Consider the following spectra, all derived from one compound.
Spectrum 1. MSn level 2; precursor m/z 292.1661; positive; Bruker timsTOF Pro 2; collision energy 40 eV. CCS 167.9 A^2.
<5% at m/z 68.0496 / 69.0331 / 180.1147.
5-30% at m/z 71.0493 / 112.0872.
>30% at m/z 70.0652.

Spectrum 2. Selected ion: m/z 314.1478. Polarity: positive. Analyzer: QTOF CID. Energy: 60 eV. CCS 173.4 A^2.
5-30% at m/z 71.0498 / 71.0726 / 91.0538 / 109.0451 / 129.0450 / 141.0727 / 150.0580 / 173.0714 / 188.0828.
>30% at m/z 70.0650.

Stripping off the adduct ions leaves 291.1588 from 292.1661 as [M+H]+, 291.1586 from 314.1478 as [M+Na]+.
{"formula": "C15H21N3O3", "fragments": "from the [M+H]+ precursor, 180.1147 C9H14N3O+, 112.0872 C5H10N3+, 71.0493 C4H7O+, 70.0652 C4H8N+", "smiles": "O=C(CC1CCCO1)N1CCCC1c1noc(C2CC2)n1"}
